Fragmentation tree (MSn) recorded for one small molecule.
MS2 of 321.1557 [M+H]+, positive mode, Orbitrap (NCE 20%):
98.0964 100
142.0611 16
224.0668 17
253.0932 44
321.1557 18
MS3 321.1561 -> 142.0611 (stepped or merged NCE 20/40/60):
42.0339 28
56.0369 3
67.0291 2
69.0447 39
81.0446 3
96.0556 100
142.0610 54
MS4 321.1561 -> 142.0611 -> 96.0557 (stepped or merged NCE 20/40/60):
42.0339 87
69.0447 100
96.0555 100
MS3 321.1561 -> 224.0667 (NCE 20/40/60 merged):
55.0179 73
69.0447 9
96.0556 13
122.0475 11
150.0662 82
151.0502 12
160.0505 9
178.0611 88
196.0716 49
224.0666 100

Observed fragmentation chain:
C15H21N4O4+ -(C10H13NO2)-> C5H8N3O2+ -(CH2O2)-> C4H6N3+
C15H21N4O4+ -(C6H11N)-> C9H10N3O4+
What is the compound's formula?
C15H20N4O4
Report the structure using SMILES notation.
C(=O)(O)Cn1cc(NC(=O)C2CC(=O)N(C3CCCC3)C2)cn1
